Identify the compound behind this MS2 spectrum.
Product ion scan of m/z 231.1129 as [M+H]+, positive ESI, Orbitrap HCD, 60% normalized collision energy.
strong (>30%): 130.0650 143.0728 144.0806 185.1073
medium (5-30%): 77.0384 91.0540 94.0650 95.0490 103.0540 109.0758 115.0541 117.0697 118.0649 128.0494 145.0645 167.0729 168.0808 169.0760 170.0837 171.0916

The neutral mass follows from [M+H]+ as 231.1129 - 1.0073 = 230.1056 Da.
Formula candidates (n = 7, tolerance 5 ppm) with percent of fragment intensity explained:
C13H14N2O2 +0.4 ppm, 100%
C5H16ClFN6O -0.8 ppm, 10%
C6H14N8S -2.6 ppm, 5%
C8H15ClN6 +4.1 ppm, 6%
C10H15FN2O3 -4.6 ppm, 10%
C10H15FN2O3 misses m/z 185.1073; C13H14N2O2 gets it as C12H13N2+.
Most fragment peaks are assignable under C13H14N2O2, so it is kept (+0.4 ppm, RDBE 8).
Candidate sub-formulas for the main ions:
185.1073 C12H13N2+, loss of formic acid (or H2O + CO) (CH2O2)
171.0916 C11H11N2+, loss of acetic acid (C2H4O2)
170.0837 C11H10N2+, loss of C2H5O2
169.0760 C11H9N2+, loss of C2H6O2
168.0808 C12H10N+, loss of CH5NO2
167.0729 C12H9N+, loss of CH6NO2
109.0758 C6H9N2+, loss of C7H6O2
94.0650 C6H8N+, loss of C7H7NO2
77.0384 C6H5+, loss of C7H10N2O2; phenyl
Proposed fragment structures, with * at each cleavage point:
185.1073 *Cc1c(C)nn(-c2ccccc2)c1C
171.0916 *c1c(C)nn(-c2ccccc2)c1C
170.0837 *c1c(C)nn(-c2ccccc2)c1C
169.0760 *c1c(C)nn(-c2ccccc2)c1C
The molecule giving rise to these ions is Cc1nn(-c2ccccc2)c(C)c1CC(=O)O (C13H14N2O2).
